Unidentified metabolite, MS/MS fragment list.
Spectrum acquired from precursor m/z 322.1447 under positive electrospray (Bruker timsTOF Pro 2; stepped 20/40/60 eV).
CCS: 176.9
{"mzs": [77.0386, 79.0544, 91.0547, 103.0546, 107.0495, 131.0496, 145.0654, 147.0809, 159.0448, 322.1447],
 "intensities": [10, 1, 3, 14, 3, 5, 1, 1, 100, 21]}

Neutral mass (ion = [M+H]+): 322.1447 - 1.0073 = 321.1374 Da.
Within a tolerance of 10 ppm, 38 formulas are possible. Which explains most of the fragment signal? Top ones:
C17H20FNO4 -0.7 ppm, 100%
C20H19NO3 +2.9 ppm, 100%
C15H20ClN5O +5.6 ppm, 100%
C14H20N5O2P +6.1 ppm, 100%
C17H23NO3S -7.6 ppm, 100%
Tied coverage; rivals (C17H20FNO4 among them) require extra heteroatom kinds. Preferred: C20H19NO3, +2.9 ppm, RDBE 12.
Candidate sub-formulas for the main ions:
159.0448 C10H7O2+, loss of C10H13NO
131.0496 C9H7O+, loss of C11H13NO2
103.0546 C8H7+, loss of C12H13NO3
91.0547 C7H7+, loss of C13H13NO3
77.0386 C6H5+, loss of C14H15NO3; phenyl
Match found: C20H19NO3 / Cc1oc2ccccc2c1C(=O)N1CC(COc2ccccc2)C1
